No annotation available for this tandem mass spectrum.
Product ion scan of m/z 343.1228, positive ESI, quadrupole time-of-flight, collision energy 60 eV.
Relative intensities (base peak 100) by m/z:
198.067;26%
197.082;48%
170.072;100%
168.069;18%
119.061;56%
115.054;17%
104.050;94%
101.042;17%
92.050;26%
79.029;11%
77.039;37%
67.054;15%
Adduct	[M+H]+
Formula	C17H18N4O2S
Smiles	CCCCC(Sc1ccc2nnc(-c3ccccc3)n2n1)C(=O)O
